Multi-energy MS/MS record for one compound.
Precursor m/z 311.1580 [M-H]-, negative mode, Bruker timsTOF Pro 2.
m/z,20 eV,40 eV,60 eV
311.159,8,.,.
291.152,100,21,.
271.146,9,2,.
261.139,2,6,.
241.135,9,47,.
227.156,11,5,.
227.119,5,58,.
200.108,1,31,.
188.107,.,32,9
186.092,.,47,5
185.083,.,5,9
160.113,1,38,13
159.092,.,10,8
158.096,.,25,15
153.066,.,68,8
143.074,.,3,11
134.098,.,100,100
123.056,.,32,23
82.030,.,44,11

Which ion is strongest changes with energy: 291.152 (C16H20FN2O2-) at the low end, 134.098 (C9H12N-) at the high end.
FRAGMENTS: 291.152 C16H20FN2O2-, 241.135 C15H17N2O-, 227.156 C15H19N2-, 227.119 C14H15N2O-, 200.108 C13H14NO-, 188.107 C12H14NO-, 186.092 C12H12NO-, 160.113 C11H14N-
FORMULA: C16H22F2N2O2
SMILES: O=C(Nc1ccc(C)c(CC)c1)C1COCCN1CC(F)F
